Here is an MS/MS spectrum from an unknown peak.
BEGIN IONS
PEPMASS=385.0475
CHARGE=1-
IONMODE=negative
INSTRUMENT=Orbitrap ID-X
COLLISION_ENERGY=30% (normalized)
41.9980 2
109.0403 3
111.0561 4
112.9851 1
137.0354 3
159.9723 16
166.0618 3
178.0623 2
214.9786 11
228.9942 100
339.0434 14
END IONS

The [M+HCOO]- assignment implies a neutral mass of 385.0475 - 44.9982 = 340.0493 Da.
With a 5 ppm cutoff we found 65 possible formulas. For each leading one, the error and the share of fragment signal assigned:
C14H14Cl2N4O2 -0.2 ppm, 99%
C13H14ClN4O3P +0.3 ppm, 99%
C9H11ClF2N6O4 -1.6 ppm, 100%
Tie-break: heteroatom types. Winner C14H14Cl2N4O2 (-0.2 ppm, RDBE 9); runner-up C9H11ClF2N6O4 needs more element kinds.
Sub-formulas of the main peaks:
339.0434 C14H13Cl2N4O2-, loss of formic acid from the adduct (CH2O2)
228.9942 C9H7Cl2N2O-, loss of C6H8N2O3
214.9786 C8H5Cl2N2O-, loss of C7H10N2O3
159.9723 C6H4Cl2N-, loss of C9H11N3O4
111.0561 C5H7N2O-, loss of C10H8Cl2N2O3
Here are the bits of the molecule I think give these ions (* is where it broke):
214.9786 *N(*)CC(=O)Nc1ccc(Cl)c(Cl)c1
159.9723 *Nc1ccc(Cl)c(Cl)c1
ID: Cc1noc(C2CN(CC(=O)Nc3ccc(Cl)c(Cl)c3)C2)n1  FORMULA: C14H14Cl2N4O2
